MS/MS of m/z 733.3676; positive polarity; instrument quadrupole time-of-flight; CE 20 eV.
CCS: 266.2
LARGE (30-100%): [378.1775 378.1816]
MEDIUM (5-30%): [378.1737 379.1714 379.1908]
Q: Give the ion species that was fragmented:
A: [2M+Na]+
Q: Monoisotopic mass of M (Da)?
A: 355.1896
Q: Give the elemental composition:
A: C20H25N3O3
Q: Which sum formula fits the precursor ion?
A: C40H50N6NaO6+
